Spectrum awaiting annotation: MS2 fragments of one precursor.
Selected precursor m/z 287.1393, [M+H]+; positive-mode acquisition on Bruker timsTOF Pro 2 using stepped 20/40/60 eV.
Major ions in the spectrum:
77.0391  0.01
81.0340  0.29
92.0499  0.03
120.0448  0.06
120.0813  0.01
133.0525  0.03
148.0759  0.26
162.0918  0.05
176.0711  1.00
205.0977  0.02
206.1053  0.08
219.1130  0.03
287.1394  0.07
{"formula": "C16H18N2O3", "smiles": "CN(Cc1ccco1)C(=O)c1ccc2c(c1)N(C)CCO2"}
